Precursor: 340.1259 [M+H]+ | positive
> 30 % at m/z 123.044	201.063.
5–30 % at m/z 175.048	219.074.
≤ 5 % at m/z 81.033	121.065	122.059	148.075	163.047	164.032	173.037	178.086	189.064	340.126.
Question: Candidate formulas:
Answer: C11H17ClF3N7 (+0.1 ppm), C16H16F3N3O2 (-2.5 ppm), C7H18F4N7O2P (-2.8 ppm); 32 CHNOPSFCl formulas within 5 ppm
Question: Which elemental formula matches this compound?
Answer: C16H16F3N3O2
Question: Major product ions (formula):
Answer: 201.063 C9H8F3N2+; 175.048 C7H6F3N2+; 123.044 C7H7O2+; 122.059 C7H8NO+
Question: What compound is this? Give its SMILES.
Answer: Cc1cc(C(=O)NC2CN(c3cc(C(F)(F)F)ccn3)C2)c(C)o1
Question: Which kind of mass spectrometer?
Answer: Orbitrap ID-X
Question: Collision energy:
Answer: NCE 45%
